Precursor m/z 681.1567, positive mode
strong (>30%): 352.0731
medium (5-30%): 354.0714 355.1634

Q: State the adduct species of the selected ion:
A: [2M+Na]+
Q: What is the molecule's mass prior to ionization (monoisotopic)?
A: 329.0834
Q: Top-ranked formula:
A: C16H15N3O3S
Q: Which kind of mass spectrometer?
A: Bruker timsTOF Pro 2
Q: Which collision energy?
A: 40 eV
Q: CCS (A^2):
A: 244.8
